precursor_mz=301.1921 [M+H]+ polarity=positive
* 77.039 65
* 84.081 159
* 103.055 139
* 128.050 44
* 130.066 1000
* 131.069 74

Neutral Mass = 300.1838
Candidate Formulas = C8H25FN8OS (-2.6 ppm), C18H24N2O2 (+3.5 ppm), C15H28N2O2S (-7.7 ppm), C13H24F4N2O (+7.8 ppm); 19 CHNOPSFCl formulas within 10 ppm
Formula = C18H24N2O2
Fragments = 130.066 C9H8N+; 128.050 C9H6N+; 84.081 C5H10N+; 77.039 C6H5+
Name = 2-(1H-indol-3-yl)-1-(3-propoxypiperidin-1-yl)ethan-1-one
Smiles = CCCOC1CCCN(C(=O)Cc2c[nH]c3ccccc23)C1
Instrument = Bruker timsTOF Pro 2
Collision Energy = 60 eV
Ccs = 172.4
